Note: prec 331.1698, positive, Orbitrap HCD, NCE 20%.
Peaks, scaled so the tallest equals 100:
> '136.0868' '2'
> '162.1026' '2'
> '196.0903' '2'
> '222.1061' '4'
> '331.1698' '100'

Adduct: [M+H]+
Neutral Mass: 330.1627
Formula: C16H22N6S
Smiles: CCc1cc(N2CCN(c3ccnc(C)n3)CC2)nc(SC)n1
